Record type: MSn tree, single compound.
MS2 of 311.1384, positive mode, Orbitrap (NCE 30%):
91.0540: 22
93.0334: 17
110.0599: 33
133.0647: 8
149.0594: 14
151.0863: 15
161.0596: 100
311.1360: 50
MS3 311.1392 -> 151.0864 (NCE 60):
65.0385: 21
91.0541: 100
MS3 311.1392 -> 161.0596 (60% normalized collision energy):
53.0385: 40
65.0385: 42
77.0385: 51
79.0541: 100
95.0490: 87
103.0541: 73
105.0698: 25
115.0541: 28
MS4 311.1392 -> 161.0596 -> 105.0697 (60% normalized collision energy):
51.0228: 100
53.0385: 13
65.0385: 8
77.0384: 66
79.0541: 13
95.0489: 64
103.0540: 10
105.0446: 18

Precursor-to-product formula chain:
C18H19N2O3+ -(C10H8O2)-> C8H11N2O+
C18H19N2O3+ -(C8H10N2O)-> C10H9O2+ -(C2O2)-> C8H9+
Adduct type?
[M+H]+
Based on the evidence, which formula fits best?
C18H18N2O3
Suggested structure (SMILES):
O=C(NCc1ccccc1)NCC(c1ccco1)c1ccco1
